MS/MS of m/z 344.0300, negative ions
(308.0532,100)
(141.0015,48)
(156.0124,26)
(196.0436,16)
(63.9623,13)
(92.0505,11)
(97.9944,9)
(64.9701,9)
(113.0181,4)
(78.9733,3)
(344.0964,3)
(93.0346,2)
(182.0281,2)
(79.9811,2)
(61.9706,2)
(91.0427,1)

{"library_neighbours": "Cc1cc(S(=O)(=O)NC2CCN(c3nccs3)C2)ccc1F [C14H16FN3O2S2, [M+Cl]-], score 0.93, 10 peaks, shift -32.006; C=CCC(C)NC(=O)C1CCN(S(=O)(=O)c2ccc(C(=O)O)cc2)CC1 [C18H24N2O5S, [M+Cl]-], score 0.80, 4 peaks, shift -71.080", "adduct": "[M+Cl]-", "formula": "C13H15N3O2S2", "fragments": "308.0532 C13H14N3O2S2-, 196.0436 C9H10NO2S-, 156.0124 C6H6NO2S-, 141.0015 C6H5O2S-, 63.9623 O2S-", "smiles": "O=S(=O)(NC1CCN(c2nccs2)C1)c1ccccc1", "instrument": "Orbitrap ID-X, MSn scans merged into one pseudo-MS2", "collision_energy": "merged NCE 15/20/40/60"}
